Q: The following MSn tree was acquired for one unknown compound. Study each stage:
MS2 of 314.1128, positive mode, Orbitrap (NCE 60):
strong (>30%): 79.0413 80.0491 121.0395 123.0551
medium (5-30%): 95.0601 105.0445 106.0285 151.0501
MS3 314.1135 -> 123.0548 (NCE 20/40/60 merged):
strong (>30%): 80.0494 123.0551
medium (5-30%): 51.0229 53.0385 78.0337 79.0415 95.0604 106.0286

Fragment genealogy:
C16H16N3O4+ -(C10H9NO3)-> C6H7N2O+
{"adduct": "[M+H]+", "formula": "C16H15N3O4", "smiles": "COc1cc(C=NNC(=O)c2ccncc2)ccc1OC(C)=O"}
